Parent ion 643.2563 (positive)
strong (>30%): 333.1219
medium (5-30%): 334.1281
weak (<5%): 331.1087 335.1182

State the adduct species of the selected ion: [2M+Na]+
So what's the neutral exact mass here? 310.1329
What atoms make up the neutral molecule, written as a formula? C15H19FN2O4
Product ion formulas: 333.1219 C15H19FN2NaO4+
Instrument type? Bruker timsTOF Pro 2
Energy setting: 60 eV
Collision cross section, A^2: 244.2
